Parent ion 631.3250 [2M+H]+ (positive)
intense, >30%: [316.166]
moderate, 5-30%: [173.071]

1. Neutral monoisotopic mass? 315.1583
2. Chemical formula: C17H21N3O3
3. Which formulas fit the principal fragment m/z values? 316.166 C17H22N3O3+; 173.071 C10H9N2O+
4. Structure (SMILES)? c1(C(=O)OCC2CC(=O)N(CC)C2)ccc2c(c1)nc(C)n2C
5. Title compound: (1-ethyl-5-oxopyrrolidin-3-yl)methyl 1,2-dimethyl-1H-1,3-benzodiazole-5-carboxylate
6. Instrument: Bruker timsTOF Pro 2
7. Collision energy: 40 eV
8. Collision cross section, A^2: 235.9
